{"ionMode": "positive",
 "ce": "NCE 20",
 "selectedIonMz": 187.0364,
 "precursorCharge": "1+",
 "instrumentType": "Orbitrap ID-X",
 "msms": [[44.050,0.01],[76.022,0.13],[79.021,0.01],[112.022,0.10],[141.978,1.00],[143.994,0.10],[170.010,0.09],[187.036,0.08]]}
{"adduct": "[M+H]+", "formula": "C7H10N2S2", "smiles": "NCCSSc1ccccn1", "name": "2-(pyridin-2-yldisulfanyl)ethanamine"}
